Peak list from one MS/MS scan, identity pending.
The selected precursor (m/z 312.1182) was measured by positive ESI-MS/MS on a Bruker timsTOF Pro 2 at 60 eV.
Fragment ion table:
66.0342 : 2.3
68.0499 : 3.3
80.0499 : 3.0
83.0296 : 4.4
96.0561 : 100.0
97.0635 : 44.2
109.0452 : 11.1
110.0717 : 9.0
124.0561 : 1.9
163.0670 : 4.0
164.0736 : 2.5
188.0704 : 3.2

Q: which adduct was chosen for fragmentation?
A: [M+H]+
Q: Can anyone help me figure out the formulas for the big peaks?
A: 110.0717 C5H8N3+; 109.0452 C7H6F+; 96.0561 C4H6N3+
Q: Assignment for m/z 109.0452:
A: C7H6F+
Q: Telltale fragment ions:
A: 109.0452 = fluorobenzyl
Q: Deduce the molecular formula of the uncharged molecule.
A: C14H18FN3O2S
Q: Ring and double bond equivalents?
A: 7
Q: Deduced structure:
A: CCCCc1cc(NS(=O)(=O)c2cc(C)cc(F)c2)[nH]n1
